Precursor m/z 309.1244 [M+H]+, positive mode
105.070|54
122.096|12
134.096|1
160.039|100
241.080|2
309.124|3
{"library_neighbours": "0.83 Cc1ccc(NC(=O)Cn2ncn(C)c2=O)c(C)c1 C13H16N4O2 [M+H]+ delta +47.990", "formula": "C18H16N2O3", "rdbe": "12", "smiles": "O=C(CN1C(=O)c2ccccc2C1=O)NCCc1ccccc1", "instrument": "Orbitrap ID-X", "collision_energy": "30% (normalized)"}
